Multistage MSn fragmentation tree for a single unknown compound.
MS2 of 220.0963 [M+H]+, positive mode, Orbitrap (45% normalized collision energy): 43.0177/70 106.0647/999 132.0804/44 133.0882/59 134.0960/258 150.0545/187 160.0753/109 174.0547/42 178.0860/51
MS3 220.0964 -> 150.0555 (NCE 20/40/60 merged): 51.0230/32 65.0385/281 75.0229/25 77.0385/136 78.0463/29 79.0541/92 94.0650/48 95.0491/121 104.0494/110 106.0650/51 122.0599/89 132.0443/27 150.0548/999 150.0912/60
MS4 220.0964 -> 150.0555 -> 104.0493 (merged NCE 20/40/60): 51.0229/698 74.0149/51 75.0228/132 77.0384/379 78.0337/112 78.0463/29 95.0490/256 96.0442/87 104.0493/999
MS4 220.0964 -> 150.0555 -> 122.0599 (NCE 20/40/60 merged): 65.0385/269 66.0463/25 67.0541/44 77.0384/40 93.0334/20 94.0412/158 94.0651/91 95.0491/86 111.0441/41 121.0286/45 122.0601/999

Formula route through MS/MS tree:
C12H14NO3+ -(C4H6O)-> C8H8NO2+ -(CH2O2)-> C7H6N+
C12H14NO3+ -(C4H6O)-> C8H8NO2+ -(CO)-> C7H8NO+
1. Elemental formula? C12H13NO3
2. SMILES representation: CC(=O)N1CCCc2cc(C(=O)O)ccc21
